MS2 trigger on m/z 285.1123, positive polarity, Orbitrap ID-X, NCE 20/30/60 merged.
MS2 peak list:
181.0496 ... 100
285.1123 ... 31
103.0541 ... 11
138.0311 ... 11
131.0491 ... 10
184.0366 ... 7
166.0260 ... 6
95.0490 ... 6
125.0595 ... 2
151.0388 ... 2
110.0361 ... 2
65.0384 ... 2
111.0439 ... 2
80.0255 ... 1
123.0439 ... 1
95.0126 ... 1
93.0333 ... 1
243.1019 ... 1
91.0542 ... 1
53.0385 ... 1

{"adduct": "[M+H]+", "formula": "C17H16O4", "np_class": "Shikimates and Phenylpropanoids; Flavonoids", "smiles": "COc1cc(O)c(C(=O)C=Cc2ccccc2)c(OC)c1", "name": "Flavokawain b"}
